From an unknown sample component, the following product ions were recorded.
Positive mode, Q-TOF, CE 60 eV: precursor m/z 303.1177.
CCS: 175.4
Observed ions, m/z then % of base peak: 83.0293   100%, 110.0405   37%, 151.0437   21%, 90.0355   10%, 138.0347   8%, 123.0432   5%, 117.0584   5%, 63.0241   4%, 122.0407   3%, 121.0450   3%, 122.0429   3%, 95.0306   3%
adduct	[M+H]+
precursor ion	C13H20FN2O3S+
fragments	138.0347 C7H5FNO+; 122.0407 C7H5FN+; 110.0405 C6H5FN+
formula	C13H19FN2O3S
rdbe	5
smiles	CCC(=O)Nc1ccc(F)c(S(=O)(=O)NC(C)(C)C)c1
